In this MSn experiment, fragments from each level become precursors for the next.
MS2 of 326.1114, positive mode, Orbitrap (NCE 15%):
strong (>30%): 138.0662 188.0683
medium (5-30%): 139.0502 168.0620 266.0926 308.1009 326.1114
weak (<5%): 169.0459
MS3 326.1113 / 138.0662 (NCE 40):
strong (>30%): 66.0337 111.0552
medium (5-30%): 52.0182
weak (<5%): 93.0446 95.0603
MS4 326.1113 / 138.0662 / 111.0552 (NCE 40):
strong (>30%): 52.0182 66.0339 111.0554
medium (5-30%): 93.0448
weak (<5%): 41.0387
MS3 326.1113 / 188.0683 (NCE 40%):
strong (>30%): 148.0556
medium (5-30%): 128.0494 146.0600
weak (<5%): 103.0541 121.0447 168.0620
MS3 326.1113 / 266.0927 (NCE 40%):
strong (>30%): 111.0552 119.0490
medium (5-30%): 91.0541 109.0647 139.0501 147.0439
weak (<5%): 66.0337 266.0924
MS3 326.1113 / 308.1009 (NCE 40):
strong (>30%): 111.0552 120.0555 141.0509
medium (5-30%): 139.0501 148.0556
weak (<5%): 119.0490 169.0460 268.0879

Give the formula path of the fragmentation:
C15H15F3N3O2+, minus C9H7F3O gives C6H8N3O+, minus CHN gives C5H7N2O+
C15H15F3N3O2+, minus C6H6N2O2 gives C9H9F3N+
C15H15F3N3O2+, minus F3H3 gives C15H12N3O2+
C15H15F3N3O2+, minus H2O gives C15H13F3N3O+
- Which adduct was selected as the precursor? [M+H]+
- Suggest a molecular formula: C15H14F3N3O2
- SMILES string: c1(C(F)(F)F)ccccc1C(CO)NC(=O)c1cnc(C)cn1
